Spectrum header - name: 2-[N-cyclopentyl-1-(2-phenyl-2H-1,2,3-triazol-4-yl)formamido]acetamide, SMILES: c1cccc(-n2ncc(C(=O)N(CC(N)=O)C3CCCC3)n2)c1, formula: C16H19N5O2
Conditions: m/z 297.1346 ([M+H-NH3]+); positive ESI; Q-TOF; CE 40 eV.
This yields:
89.039|2;116.050|5 [C8H6N+];117.046|7 [C7H5N2+];172.051|100 [C9H6N3O+]
